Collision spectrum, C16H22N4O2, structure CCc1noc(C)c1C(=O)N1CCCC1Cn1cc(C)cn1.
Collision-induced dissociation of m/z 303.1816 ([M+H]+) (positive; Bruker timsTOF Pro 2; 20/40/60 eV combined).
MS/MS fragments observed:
221.1290 | 100 "C12H17N2O2+"
84.0808 | 30 "C5H10N+"
193.0977 | 26 "C10H13N2O2+"
303.1819 | 15 "C16H23N4O2+"
151.0871 | 14 "C8H11N2O+"
68.0131 | 8 "C3H2NO+"
138.0553 | 7 "C7H8NO2+"
96.0445 | 6 "C5H6NO+"
CCS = 173.4
